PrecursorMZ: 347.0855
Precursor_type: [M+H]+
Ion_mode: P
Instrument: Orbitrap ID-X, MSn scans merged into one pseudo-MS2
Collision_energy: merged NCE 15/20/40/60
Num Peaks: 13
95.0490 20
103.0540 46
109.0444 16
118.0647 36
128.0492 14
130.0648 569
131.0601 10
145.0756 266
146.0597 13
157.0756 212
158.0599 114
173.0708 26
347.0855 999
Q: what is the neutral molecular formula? C17H15FN2O3S
For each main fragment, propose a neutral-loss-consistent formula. 157.0756 C10H9N2+, 145.0756 C9H9N2+, 130.0648 C9H8N+
What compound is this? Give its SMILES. Cc1cc(F)ccc1S(=O)(=O)NCc1cccnc1-c1ccco1
